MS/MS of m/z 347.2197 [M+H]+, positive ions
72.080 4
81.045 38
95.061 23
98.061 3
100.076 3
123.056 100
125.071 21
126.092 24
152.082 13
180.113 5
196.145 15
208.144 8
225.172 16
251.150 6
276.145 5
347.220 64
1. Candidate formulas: C12H29F3N6S (-0.7 ppm), C16H30F4O3 (-2.0 ppm), C17H26N6O2 (+2.0 ppm), C18H35O2PS (+8.3 ppm); 29 CHNOPSFCl formulas within 10 ppm
2. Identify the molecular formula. C17H26N6O2
3. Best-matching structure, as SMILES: CCN1CCOC(CNC(=O)CCc2c[nH]cn2)C1c1ccnn1C
4. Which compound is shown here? N-{[(2S,3S)-4-ethyl-3-(1-methyl-1H-pyrazol-5-yl)morpholin-2-yl]methyl}-3-(1H-imidazol-4-yl)propanamide
5. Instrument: Bruker timsTOF Pro 2
6. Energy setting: stepped 20/40/60 eV
7. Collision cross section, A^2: 183.8
